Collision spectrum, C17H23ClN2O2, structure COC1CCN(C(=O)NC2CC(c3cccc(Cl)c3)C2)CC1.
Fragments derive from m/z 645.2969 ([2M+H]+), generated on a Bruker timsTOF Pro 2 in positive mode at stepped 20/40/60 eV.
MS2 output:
323.153 = 1000 = C17H24ClN2O2+
116.107 = 374 = C6H14NO+
142.087 = 361 = C7H12NO2+
84.081 = 325 = C5H10N+
